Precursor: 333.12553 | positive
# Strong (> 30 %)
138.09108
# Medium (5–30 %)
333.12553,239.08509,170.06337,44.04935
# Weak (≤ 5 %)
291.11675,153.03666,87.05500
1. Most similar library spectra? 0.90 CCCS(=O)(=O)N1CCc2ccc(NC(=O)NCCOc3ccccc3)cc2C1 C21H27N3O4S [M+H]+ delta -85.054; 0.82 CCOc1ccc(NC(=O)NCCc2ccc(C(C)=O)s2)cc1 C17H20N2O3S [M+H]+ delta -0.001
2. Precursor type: [M+H]+
3. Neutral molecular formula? C17H20N2O3S
4. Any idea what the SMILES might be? CC(=O)c1ccc(CCNC(=O)NCCOc2ccccc2)s1
5. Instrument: Orbitrap ID-X
6. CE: 15% (normalized)
